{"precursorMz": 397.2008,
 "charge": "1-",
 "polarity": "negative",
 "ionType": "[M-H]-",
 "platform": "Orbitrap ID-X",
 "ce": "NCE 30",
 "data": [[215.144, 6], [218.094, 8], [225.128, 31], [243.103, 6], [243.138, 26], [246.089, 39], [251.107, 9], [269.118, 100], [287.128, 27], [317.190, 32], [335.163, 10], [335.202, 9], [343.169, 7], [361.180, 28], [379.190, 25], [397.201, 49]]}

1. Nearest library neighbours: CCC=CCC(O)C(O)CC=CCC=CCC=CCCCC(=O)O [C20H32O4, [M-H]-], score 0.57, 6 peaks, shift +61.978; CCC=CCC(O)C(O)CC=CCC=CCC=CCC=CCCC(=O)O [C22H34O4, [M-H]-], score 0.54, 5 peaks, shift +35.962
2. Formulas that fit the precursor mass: C10H24F6N10 (-2.2 ppm), C24H30O5 (-3.1 ppm), C18H28F2N6S (+4.2 ppm), C15H32F2N6S2 (-4.3 ppm); 38 CHNOPSFCl formulas within 5 ppm
3. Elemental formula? C24H30O5
4. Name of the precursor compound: beraprost
5. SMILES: C(CC(=O)O)Cc1cccc2c1OC1CC(O)C(C=CC(O)C(C)CC#CC)C21
